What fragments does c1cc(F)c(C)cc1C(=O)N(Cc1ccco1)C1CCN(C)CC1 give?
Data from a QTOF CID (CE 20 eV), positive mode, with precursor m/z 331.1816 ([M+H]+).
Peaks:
mass;Int.;label
81.033;90;C5H5O+
96.081;34;C6H10N+
98.096;32;C6H12N+
137.040;5;C8H6FO+
249.140;7;C14H18FN2O+
331.182;100;C19H24FN2O2+
